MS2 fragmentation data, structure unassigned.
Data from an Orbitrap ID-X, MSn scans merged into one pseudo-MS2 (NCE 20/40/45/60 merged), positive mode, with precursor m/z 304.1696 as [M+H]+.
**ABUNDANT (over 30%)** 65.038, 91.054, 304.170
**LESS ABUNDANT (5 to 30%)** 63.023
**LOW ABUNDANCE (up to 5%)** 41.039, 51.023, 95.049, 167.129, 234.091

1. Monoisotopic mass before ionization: 303.1623
2. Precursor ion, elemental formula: C21H22NO+
3. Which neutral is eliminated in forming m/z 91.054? C14H15NO
4. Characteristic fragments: 91.054 = benzyl/tropylium
5. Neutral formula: C21H21NO
6. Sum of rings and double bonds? 12
7. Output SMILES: CC1(C)CCC(=O)c2c1n(Cc1ccccc1)c1ccccc21
